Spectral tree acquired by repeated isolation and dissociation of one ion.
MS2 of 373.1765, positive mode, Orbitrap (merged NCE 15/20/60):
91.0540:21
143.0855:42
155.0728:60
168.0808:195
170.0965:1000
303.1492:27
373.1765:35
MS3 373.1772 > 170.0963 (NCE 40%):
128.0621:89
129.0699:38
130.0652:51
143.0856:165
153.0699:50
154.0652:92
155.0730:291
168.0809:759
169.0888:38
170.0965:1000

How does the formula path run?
C21H21N6O+ -(C9H9N5O)-> C12H12N+
Ion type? [M+H]+
Neutral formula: C21H20N6O
Structural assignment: O=C(NC1CCCc2c1[nH]c1ccccc21)C(c1ccccc1)n1cnnn1
